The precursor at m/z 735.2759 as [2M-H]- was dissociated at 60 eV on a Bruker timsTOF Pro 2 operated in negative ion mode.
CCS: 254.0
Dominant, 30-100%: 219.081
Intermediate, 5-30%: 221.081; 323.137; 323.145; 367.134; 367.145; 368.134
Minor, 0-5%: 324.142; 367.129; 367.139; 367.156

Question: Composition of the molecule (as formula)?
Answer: C17H24N2O5S
Question: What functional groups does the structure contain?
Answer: carboxylic acid; tertiary amine; sulfonamide; benzene ring; piperidine; morpholine
Question: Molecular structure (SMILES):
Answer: Cc1cc(C)c(S(=O)(=O)N2CCC3OCCN(C)C3C2)cc1C(=O)O
